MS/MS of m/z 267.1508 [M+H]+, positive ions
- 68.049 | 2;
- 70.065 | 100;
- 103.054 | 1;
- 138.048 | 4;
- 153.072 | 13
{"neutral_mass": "266.1431", "formula": "C14H19FN2O2", "smiles": "c1(F)ccc(CCNC(=O)C2CCCN2)cc1OC", "instrument": "Bruker timsTOF Pro 2", "collision_energy": "40 eV", "ccs": "156.2"}
